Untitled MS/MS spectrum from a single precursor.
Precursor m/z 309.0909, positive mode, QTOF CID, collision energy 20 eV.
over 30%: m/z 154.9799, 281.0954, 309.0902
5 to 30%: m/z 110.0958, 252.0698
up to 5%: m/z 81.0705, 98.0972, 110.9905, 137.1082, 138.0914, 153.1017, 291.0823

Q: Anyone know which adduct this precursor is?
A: [M+H]+
Q: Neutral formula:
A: C14H16N2O4S
Q: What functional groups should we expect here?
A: carboxylic acid; amide; lactam; piperazine; thiophene
Q: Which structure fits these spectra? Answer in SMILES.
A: O=C1CN(C(=O)c2ccc(C(=O)O)s2)C2CCCCC2N1
